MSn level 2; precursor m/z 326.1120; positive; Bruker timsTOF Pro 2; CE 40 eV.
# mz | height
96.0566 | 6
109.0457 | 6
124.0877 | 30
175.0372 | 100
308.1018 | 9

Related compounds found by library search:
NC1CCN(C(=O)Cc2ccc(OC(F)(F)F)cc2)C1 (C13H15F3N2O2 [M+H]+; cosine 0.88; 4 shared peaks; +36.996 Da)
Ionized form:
[M+H]+
Monoisotopic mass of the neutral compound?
325.1038
Candidate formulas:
C12H24ClN3OS2 (-0.6 ppm), C15H14F3N3O2 (+2.8 ppm), C20H17ClFN (+4.2 ppm), C11H21Cl2N5O2 (-7.7 ppm), C14H22ClF2NOS (-9.7 ppm); 59 CHNOPSFCl formulas within 10 ppm
Which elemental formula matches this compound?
C15H14F3N3O2
Label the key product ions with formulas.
308.1018 C15H13F3N3O+, 175.0372 C8H6F3O+
Neutral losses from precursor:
H2O (water) to 308.1018
What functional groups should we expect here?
amide; benzene ring; pyrazole; trifluoromethyl
SMILES:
O=C(Cc1cccc(OC(F)(F)F)c1)Nc1cc(C2CC2)n[nH]1
